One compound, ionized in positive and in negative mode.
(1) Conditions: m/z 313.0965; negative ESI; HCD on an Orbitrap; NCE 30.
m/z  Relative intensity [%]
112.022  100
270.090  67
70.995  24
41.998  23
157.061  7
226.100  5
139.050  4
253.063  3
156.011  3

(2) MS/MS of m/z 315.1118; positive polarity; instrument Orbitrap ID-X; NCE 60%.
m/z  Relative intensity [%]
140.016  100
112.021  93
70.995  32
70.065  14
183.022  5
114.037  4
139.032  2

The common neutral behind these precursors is 314.1038 from 313.0965 as [M-H]-, 314.1045 from 315.1118 as [M+H]+.
Write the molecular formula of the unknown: C12H18N4O4S. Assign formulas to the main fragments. from the [M+H]+ precursor, 183.022 C7H7N2O2S+; 140.016 C6H6NOS+; 114.037 C5H8NS+; 112.021 C5H6NS+; 70.065 C4H8N+. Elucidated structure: Cc1nc(C)c(C(=O)NC(CCCNC(N)=O)C(=O)O)s1.
